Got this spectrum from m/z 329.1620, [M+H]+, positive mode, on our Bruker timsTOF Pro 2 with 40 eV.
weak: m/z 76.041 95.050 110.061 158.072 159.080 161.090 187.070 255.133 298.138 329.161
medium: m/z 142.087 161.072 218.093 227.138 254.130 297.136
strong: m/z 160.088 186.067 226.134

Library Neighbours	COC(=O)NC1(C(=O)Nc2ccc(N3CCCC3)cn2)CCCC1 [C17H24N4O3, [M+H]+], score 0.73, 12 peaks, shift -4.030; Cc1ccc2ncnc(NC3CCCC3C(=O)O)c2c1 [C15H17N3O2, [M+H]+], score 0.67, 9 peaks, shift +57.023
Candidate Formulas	C10H20N10OS (+1.5 ppm), C17H20N4O3 (+3.6 ppm), C9H25ClN8OS (-4.1 ppm), C17H28O2S2 (+5.0 ppm), C15H30Cl2O3 (-7.5 ppm); 42 CHNOPSFCl formulas within 10 ppm
Formula	C17H20N4O3
Fragments	254.130 C15H16N3O+; 226.134 C14H16N3+; 186.067 C10H8N3O+; 160.088 C9H10N3+; 142.087 C7H12NO2+
Smiles	COC(=O)NC1(C(=O)Nc2ccc(-c3ncc[nH]3)cc2)CCCC1
